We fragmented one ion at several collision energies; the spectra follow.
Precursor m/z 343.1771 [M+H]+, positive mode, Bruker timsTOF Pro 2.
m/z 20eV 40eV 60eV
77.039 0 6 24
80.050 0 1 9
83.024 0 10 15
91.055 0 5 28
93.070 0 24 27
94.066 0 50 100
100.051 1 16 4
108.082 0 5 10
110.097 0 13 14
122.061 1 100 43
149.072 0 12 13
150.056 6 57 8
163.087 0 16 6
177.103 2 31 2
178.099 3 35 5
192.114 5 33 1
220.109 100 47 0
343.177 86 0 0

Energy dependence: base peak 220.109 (C11H14N3O2+) at low CE -> 94.066 (C6H8N+) at high CE.
{"formula": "C18H22N4O3", "smiles": "Cc1nnc(C23CCCC2CN(C(=O)c2oc(C4CC4)nc2C)C3)o1"}
